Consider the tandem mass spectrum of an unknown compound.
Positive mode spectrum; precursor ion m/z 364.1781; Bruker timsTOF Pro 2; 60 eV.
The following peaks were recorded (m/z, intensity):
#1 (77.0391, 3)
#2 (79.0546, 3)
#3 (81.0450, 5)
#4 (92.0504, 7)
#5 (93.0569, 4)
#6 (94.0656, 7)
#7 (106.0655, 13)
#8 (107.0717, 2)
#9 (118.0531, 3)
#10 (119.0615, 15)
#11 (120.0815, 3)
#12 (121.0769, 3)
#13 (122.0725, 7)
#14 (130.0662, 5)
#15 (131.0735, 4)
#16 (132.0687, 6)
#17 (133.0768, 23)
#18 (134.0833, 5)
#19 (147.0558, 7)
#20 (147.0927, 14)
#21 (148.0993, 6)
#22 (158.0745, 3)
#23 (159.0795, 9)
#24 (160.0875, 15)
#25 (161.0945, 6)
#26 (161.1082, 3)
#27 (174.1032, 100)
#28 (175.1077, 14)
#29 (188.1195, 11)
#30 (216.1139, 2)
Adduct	[M+H]+
Formula	C20H21N5O2
Groups	amide, lactam, benzene ring, pyrazole, pyrimidine
Smiles	C(Cc1c(C)nc2cc(C)nn2c1C)C(=O)N1CC(=O)Nc2ccccc21
